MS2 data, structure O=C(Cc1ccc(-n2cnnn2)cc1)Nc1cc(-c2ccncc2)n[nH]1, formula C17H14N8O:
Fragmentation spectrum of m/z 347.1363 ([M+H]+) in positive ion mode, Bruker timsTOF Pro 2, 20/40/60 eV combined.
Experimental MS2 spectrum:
MZ <- c(79.042, 104.050, 106.065, 116.050, 117.056, 131.061, 133.075, 161.082, 171.067, 301.120, 319.131)
I <- c(8, 16, 7, 12, 8, 90, 6, 19, 24, 8, 100)
label <- c("C5H5N+", "C7H6N+", "C7H8N+", "C8H6N+", "C8H7N+", NA, NA, "C8H9N4+", "C9H7N4+", NA, NA)
